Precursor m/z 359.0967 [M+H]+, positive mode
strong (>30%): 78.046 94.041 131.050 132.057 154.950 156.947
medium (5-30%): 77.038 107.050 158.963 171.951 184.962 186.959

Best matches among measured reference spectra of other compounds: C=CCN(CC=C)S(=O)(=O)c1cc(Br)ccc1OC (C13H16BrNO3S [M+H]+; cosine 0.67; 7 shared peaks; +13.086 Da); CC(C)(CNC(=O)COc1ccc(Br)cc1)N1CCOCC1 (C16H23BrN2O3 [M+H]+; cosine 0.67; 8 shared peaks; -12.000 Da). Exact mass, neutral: 358.0892. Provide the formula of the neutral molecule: C15H23BrN2O3. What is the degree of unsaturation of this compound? 5. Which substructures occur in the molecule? amide, alcohol, tertiary amine, benzene ring, aryl bromide. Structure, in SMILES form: CC(C)NC(=O)CN(C)CC(O)COc1cccc(Br)c1. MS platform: Bruker timsTOF Pro 2. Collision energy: 60 eV. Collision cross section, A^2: 181.1.
